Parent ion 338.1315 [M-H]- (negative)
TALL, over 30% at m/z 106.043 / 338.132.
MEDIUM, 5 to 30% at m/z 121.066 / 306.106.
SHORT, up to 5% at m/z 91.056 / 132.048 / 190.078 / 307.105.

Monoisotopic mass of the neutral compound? 339.1383. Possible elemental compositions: C12H18FN9S (-0.6 ppm), C19H18FN3O2 (+1.4 ppm), C12H23F2N5S2 (+7.3 ppm); 48 CHNOPSFCl formulas within 10 ppm. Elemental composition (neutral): C19H18FN3O2. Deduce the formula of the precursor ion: C19H17FN3O2-. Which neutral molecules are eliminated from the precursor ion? CH4O (methanol) to 306.106. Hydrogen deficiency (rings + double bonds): 12. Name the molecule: N-[4-(4-fluorophenyl)-1-methyl-1H-imidazol-5-yl]-2-(2-methoxyphenyl)acetamide. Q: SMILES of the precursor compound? COc1ccccc1CC(=O)Nc1c(-c2ccc(F)cc2)ncn1C. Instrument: Bruker timsTOF Pro 2. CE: stepped 20/40/60 eV. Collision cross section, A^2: 178.4.
